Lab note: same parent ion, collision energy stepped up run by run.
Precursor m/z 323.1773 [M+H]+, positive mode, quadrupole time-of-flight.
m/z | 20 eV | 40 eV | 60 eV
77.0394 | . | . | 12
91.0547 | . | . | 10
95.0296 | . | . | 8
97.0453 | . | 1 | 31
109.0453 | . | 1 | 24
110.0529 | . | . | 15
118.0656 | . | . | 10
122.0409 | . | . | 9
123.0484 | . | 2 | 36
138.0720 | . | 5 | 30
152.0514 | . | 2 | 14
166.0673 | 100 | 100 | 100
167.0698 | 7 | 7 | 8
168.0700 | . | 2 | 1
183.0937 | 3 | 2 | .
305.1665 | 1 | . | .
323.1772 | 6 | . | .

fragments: 166.0673 C9H9FNO+, 152.0514 C8H7FNO+, 138.0720 C8H9FN+, 123.0484 C7H6FN+, 118.0656 C8H8N+, 109.0453 C7H6F+, 97.0453 C6H6F+, 91.0547 C7H7+
formula: C17H23FN2O3
smiles: CN(C)c1ccc(C(=O)NC2(CC(=O)O)CCCCC2)c(F)c1
